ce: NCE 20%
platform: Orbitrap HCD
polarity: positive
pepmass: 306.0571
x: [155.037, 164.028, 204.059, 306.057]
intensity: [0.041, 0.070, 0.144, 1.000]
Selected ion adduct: [M+H]+
How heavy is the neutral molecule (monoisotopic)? 305.0502
Candidate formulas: C13H12ClN5S (-1.2 ppm), C10H10ClF2N5O2 (+2.3 ppm), C18H8FNO3 (+3.3 ppm), C18H11NO2S (-4.0 ppm), C9H18F2NO2PS2 (+4.5 ppm); 34 CHNOPSFCl formulas within 5 ppm
Which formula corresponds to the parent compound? C13H12ClN5S
Number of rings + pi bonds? 10
Which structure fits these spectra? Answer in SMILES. Clc1cnn(CC2CN(c3ncnc4ccsc34)C2)c1
